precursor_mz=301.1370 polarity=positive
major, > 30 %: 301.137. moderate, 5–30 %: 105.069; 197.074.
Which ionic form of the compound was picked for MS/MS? [M+H]+. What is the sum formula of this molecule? C17H20N2OS. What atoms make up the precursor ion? C17H21N2OS+. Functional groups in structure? thioether; benzene ring; pyrimidine. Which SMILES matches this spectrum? CCSc1nc(=O)n(CCc2ccccc2)c2c1CCC2. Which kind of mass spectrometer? Orbitrap ID-X. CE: NCE 20.
